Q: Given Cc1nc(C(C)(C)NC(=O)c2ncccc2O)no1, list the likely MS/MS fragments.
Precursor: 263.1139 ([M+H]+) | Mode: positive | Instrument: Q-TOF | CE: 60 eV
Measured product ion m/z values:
strong (>30%): 94.029
medium (5-30%): 66.035 112.040
weak (<5%): 67.019 122.024
